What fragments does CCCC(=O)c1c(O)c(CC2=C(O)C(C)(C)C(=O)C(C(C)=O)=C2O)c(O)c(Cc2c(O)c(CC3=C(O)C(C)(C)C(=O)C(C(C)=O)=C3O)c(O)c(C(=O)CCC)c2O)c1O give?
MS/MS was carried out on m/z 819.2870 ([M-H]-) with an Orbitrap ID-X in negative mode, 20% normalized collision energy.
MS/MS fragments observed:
403.1380 -> 100 C21H23O8-
611.2108 -> 13 C32H35O12-
415.1380 -> 9 C22H23O8-
195.0653 -> 8 C10H11O4-
207.0657 -> 6 C11H11O4-
